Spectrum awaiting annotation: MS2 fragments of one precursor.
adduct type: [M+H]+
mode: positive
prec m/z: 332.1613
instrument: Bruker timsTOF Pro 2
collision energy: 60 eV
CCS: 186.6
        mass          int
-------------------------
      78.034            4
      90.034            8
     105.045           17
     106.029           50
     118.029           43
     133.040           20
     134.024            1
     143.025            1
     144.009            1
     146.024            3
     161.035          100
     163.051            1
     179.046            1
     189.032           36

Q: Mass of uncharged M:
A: 331.1532
Q: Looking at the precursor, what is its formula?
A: C17H22N3O4+
Q: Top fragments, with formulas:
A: 161.035 C8H5N2O2+; 133.040 C7H5N2O+; 90.034 C6H4N+
Q: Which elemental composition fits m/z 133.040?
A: C7H5N2O+
Q: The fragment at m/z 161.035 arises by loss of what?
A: C9H17NO2
Q: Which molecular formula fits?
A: C17H21N3O4
Q: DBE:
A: 9
Q: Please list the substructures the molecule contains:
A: amide; benzene ring; pyrimidine
Q: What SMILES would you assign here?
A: CC(C)n1c(=O)[nH]c2cc(C(=O)NCC3CCCO3)ccc2c1=O
